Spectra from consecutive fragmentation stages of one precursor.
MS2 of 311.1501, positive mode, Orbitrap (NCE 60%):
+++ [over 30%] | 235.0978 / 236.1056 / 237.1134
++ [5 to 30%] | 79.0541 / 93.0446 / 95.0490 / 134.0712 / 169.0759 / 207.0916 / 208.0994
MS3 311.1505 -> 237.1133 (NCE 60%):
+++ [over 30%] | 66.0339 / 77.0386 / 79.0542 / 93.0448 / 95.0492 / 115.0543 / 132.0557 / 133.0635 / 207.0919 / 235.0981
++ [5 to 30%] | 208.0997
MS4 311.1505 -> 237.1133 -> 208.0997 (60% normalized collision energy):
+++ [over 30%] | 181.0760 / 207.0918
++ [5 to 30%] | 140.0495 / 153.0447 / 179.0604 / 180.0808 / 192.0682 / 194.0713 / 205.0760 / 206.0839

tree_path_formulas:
C17H19N4O2+ -(C3H6O2)-> C14H13N4+ -(HN2)-> C14H12N2+
The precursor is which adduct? [M+H]+
Which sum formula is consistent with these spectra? C17H18N4O2
Structure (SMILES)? CCOC(C(=O)Nc1cnc2n[nH]c(C)c2c1)c1ccccc1
Exam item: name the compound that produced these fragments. 2-ethoxy-N-{3-methyl-1H-pyrazolo[3,4-b]pyridin-5-yl}-2-phenylacetamide
